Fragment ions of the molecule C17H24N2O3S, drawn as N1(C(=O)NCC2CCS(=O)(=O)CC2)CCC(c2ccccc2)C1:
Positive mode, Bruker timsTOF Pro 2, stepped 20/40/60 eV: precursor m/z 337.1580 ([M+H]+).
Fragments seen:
ABUNDANT: m/z 91.0555 [C7H7+] 131.0865 [C10H11+] 174.0923 [C11H12NO+] 337.1588 [C17H25N2O3S+]
LESS ABUNDANT: m/z 105.0346 116.0628 [C9H8+] 129.0708 [C10H9+] 146.0976 [C10H12N+] 148.1129 [C10H14N+]
LOW ABUNDANCE: m/z 103.0554 [C8H7+] 115.0552 [C9H7+]
Ion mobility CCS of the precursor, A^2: 184.2
